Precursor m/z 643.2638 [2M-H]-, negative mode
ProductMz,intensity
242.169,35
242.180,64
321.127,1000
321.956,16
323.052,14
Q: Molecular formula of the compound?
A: C16H22N2O3S
Q: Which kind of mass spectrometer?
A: Bruker timsTOF Pro 2
Q: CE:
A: 20/40/60 eV combined
Q: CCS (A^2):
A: 253.7
